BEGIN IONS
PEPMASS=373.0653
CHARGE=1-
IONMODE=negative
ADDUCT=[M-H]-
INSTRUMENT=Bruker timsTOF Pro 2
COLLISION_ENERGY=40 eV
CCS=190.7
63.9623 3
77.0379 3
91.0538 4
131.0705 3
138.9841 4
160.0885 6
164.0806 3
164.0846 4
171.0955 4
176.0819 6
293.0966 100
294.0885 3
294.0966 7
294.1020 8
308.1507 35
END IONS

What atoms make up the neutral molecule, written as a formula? C15H19ClN2O5S. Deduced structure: O=C(O)c1ccc(S(=O)(=O)NCC2(N3CCOCC3)CC2)cc1Cl.
